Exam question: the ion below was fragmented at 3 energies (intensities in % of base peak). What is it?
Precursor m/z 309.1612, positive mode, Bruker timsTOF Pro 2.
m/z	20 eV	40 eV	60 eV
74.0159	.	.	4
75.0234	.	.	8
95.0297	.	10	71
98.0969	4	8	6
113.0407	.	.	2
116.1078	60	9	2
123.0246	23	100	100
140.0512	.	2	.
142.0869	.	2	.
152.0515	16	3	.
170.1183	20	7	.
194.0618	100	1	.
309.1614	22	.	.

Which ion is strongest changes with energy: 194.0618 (C10H9FNO2+) at the low end, 123.0246 (C7H4FO+) at the high end.
Adduct	[M+H]+
Fragments	194.0618 C10H9FNO2+, 170.1183 C9H16NO2+, 152.0515 C8H7FNO+, 123.0246 C7H4FO+, 116.1078 C6H14NO+, 95.0297 C6H4F+
Formula	C16H21FN2O3
Smiles	CC1CN(C(=O)CCNC(=O)c2ccc(F)cc2)CC(C)O1
